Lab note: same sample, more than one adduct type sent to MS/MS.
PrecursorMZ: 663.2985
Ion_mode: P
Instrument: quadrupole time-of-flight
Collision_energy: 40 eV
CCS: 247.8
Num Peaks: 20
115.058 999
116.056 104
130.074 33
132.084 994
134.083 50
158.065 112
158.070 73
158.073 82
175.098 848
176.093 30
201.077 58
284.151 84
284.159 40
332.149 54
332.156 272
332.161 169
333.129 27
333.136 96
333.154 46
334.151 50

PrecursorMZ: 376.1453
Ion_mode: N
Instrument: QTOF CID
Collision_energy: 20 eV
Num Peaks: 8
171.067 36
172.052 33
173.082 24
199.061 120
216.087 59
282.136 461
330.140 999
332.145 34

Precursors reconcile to 331.1456 from 663.2985 as [2M+H]+; 331.1471 from 376.1453 as [M+HCOO]-.
{"formula": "C16H21N5OS", "fragments": "from the [2M+H]+ precursor, 284.151 C15H18N5O+, 175.098 C9H11N4+, 158.065 C7H12NOS+, 132.084 C6H14NS+, 115.058 C6H11S+", "smiles": "CSC1CCCC1NC(=O)NCc1cccc(-n2cncn2)c1"}
